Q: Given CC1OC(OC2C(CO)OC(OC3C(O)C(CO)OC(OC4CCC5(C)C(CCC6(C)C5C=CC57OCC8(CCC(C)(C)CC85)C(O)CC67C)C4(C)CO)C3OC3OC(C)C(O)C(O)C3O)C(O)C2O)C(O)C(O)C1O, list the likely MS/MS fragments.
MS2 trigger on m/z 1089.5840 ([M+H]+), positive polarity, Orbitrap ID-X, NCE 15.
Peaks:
data = [(85.0283, 13, "C4H5O2+"), (129.0546, 30, "C6H9O3+"), (147.0653, 24, "C6H11O4+"), (239.0917, 9), (255.0861, 12), (257.1020, 11), (273.0972, 29, "C12H17O7+"), (293.1235, 60, "C12H21O8+"), (309.1187, 81, "C12H21O9+"), (419.3324, 18, "C30H43O+"), (437.3421, 100, "C30H45O2+"), (455.3525, 44, "C30H47O3+")]
